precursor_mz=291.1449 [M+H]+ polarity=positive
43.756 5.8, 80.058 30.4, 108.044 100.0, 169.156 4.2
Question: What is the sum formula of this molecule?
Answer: C14H18N4O3
Question: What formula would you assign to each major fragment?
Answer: 108.044 C6H6NO+
Question: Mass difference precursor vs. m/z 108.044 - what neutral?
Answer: C8H13N3O2
Question: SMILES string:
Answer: Cn1cccc1C(=O)NCc1nnc(C2CCCOC2)o1
Question: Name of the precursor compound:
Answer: 1-methyl-N-{[5-(oxan-3-yl)-1,3,4-oxadiazol-2-yl]methyl}-1H-pyrrole-2-carboxamide
Question: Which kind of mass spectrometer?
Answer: Bruker timsTOF Pro 2
Question: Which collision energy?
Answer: 60 eV
Question: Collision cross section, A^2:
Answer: 238.0
